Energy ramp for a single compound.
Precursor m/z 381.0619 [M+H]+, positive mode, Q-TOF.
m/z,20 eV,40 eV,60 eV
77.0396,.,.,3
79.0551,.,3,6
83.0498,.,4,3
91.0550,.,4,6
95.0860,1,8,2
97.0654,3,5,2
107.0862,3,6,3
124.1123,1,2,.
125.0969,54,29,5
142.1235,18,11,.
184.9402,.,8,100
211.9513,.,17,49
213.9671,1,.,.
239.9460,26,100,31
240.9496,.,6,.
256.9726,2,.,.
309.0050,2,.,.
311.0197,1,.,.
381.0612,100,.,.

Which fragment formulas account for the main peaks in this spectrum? 239.9460 C9H4BrFNO+, 211.9513 C8H4BrFN+, 142.1235 C8H16NO+, 125.0969 C8H13O+. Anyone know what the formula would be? C17H18BrFN2O2. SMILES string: CC1(C)C(NC(=O)c2cc3c(F)cc(Br)cc3[nH]2)C2CCOC21.
